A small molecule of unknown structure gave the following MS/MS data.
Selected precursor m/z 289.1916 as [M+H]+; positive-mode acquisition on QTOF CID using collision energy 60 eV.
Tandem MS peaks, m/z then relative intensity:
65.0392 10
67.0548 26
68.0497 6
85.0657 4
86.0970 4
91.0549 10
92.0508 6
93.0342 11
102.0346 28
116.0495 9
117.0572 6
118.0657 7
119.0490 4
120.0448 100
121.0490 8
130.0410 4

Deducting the [M+H]+ adduct from the precursor gives 289.1916 - 1.0073 = 288.1843 Da.
10 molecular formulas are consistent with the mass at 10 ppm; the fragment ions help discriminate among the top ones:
C10H24N8S -0.5 ppm, 26%
C17H24N2O2 +1.9 ppm, 97%
C14H25FN2O3 -2.1 ppm, 23%
C12H25ClN6 +4.9 ppm, 65%
C10H21FN8O +7.2 ppm, 36%
Annotation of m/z 85.0657 as C5H9O+ requires C17H24N2O2; C12H25ClN6 cannot supply it.
Highest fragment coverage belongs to C17H24N2O2, which deviates by +1.9 ppm and has RDBE 7.
Sub-formulas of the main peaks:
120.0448 C7H6NO+, loss of C10H19NO
102.0346 C7H4N+, loss of C10H21NO2
93.0342 C6H5O+, loss of C11H20N2O
67.0548 C5H7+, loss of C12H18N2O2
65.0392 C5H5+, loss of C12H20N2O2
Pieces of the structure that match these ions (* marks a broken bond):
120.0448 *Oc1ccc(C#N)cc1
102.0346 *c1ccc(C#N)cc1
93.0342 *Oc1ccc(*)cc1
Structure: CC(C)N(CCOc1ccc(C#N)cc1)C1CCOCC1 (C17H24N2O2).
